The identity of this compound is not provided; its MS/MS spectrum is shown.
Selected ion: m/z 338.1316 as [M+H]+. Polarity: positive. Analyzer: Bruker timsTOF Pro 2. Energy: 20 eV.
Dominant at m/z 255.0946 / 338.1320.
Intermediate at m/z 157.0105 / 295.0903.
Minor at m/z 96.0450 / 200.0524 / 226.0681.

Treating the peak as [M+H]+ leaves a neutral of 338.1316 - 1.0073 = 337.1243 Da.
formula_candidates=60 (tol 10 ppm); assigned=C16H17F2N3O3; error=+1.6 ppm; rdbe=9
Taking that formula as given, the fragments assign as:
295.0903 C14H13F2N2O3+, loss of C2H5N
255.0946 C12H13F2N2O2+, loss of C4H5NO
226.0681 C11H10F2NO2+, loss of C5H8N2O
157.0105 C7H3F2O2+, loss of C9H15N3O
Fragment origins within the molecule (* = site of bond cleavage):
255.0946 *CN1CCN(C(=O)c2c(F)ccc(O)c2F)CC1
226.0681 *CCN(CC*)C(=O)c1c(F)ccc(O)c1F
157.0105 *C(=O)c1c(F)ccc(O)c1F
The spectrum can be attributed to 2,4-difluoro-3-{4-[(3-methyl-1,2-oxazol-5-yl)methyl]piperazine-1-carbonyl}phenol, C16H17F2N3O3, Cc1cc(CN2CCN(C(=O)c3c(F)ccc(O)c3F)CC2)on1.
